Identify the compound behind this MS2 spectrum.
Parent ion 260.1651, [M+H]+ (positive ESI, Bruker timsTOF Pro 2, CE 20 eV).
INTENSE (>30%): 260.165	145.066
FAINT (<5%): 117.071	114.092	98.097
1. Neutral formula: C16H21NO2
2. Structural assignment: O=C(c1cccc(C2CC2)c1)N1CCC(CO)CC1
